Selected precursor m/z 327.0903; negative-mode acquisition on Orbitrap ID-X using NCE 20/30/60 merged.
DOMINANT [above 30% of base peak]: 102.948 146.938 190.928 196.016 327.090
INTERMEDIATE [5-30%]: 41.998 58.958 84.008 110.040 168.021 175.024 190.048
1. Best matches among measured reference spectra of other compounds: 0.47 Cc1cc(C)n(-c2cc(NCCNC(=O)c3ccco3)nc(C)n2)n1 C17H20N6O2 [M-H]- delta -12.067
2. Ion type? [M-H]-
3. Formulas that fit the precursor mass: C10H18ClF5N2O2 (-0.4 ppm), C18H17ClN2O2 (-0.9 ppm), C13H18Cl2N6 (+1.8 ppm), C14H18FN2O4P (-3.8 ppm); 31 CHNOPSFCl formulas within 5 ppm
4. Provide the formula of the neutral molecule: C18H17ClN2O2
5. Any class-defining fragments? 41.998 = cyanate
6. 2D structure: Cn1cc(C(O)CNC(=O)c2cccc(Cl)c2)c2ccccc21
